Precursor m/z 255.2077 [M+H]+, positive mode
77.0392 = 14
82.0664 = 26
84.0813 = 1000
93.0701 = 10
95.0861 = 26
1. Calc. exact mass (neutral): 254.1994
2. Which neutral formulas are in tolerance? C14H26N2O2 (+3.9 ppm), C7H23FN8O (+10.0 ppm)
3. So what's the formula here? C14H26N2O2
4. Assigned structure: COC1(C)CC(NC(=O)C2CCCCN2)C1(C)C
5. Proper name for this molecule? N-(3-methoxy-2,2,3-trimethylcyclobutyl)piperidine-2-carboxamide
6. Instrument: Bruker timsTOF Pro 2
7. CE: 60 eV
